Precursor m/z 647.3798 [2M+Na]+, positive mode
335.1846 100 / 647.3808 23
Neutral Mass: 312.1950
Formula: C18H24N4O
Instrument: Bruker timsTOF Pro 2
Collision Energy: 20 eV
Ccs: 267.3
